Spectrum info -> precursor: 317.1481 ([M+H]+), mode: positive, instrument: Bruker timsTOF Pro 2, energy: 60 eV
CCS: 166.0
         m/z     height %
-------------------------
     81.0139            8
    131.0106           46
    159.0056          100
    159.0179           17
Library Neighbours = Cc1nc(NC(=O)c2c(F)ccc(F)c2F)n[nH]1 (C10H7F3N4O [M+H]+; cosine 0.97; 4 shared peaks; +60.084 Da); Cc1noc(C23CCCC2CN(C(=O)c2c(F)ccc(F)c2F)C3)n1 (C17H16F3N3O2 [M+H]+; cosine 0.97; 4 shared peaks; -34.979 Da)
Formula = C15H19F3N2O2
Smiles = Fc1c(C(=O)N2CCC(OCCCN)CC2)ccc(F)c1F
